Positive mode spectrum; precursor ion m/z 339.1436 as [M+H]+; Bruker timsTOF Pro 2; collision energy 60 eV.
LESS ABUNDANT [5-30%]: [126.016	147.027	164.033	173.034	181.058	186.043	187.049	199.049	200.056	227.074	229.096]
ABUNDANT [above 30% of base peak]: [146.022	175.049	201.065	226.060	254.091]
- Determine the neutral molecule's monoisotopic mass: 338.1354
- What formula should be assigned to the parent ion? C16H18F3N4O+
- Peak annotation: 201.065 C9H8F3N2+, 199.049 C9H6F3N2+, 187.049 C8H6F3N2+, 175.049 C7H6F3N2+, 146.022 C6H3F3N+
- Molecular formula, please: C16H17F3N4O
- Give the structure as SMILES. C1C(c2noc(C3CC3)n2)CCCN1c1cc(C(F)(F)F)ccn1
- Title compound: 2-[3-(5-cyclopropyl-1,2,4-oxadiazol-3-yl)piperidin-1-yl]-4-(trifluoromethyl)pyridine
